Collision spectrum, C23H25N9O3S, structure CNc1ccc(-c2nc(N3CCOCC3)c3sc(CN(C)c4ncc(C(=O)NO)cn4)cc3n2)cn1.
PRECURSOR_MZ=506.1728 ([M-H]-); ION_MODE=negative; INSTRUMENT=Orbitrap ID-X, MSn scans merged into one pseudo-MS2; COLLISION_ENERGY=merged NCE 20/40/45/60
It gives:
<mass_to_charge>57.9930 108.0202 166.0494 282.0817 340.1224 506.1716</mass_to_charge>
<rel_int>450 52 131 45 86 1000</rel_int>
<label>"CNO2-" "C4H2N3O-" "" "C14H12N5S-" "C17H18N5OS-" "C23H24N9O3S-"</label>
